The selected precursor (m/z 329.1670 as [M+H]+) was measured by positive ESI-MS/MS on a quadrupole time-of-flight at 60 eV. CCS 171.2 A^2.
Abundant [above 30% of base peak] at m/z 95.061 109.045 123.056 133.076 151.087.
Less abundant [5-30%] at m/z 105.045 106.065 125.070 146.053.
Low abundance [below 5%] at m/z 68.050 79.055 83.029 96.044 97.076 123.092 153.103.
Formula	C19H21FN2O2
Smiles	CC(CC(=O)N1CCCc2cc[nH]c(=O)c21)Cc1cccc(F)c1
